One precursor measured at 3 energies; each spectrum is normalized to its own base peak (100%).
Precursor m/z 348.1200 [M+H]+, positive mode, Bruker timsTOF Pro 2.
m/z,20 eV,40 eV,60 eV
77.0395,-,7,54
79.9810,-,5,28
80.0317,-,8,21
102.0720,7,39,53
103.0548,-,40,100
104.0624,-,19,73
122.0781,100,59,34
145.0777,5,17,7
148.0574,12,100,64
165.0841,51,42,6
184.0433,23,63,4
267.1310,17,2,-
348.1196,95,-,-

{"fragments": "267.1310 C14H17F2N2O+; 165.0841 C6H11F2N2O+; 148.0574 C6H8F2NO+; 145.0777 C6H10FN2O+; 122.0781 C5H10F2N+; 102.0720 C5H9FN+; 80.0317 C2H4F2N+; 79.9810 H2NO2S+", "formula": "C14H19F2N3O3S", "smiles": "CC(NC(=O)N1CCCC1C(F)F)c1cccc(S(N)(=O)=O)c1", "name": "(2S)-2-(difluoromethyl)-N-[1-(3-sulfamoylphenyl)ethyl]pyrrolidine-1-carboxamide"}
